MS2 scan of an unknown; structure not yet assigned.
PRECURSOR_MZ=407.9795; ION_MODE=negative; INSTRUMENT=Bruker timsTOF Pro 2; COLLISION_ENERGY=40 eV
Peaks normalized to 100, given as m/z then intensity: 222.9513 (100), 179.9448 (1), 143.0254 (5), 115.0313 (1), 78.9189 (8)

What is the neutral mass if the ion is [M-H]-? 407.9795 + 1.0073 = 408.9868 Da.
The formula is C16H10BrF2N3O3 (-1.4 ppm, RDBE 12).
What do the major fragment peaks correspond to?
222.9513 C8H4BrN2O-, loss of C8H5F2NO2
143.0254 C8H3N2O-, loss of C8H6BrF2NO2
78.9189 Br-, loss of C16H9F2N3O3; bromide
What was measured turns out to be O=C(NCc1noc(-c2cccc(Br)c2)n1)c1c(O)cc(F)cc1F, i.e. C16H10BrF2N3O3.
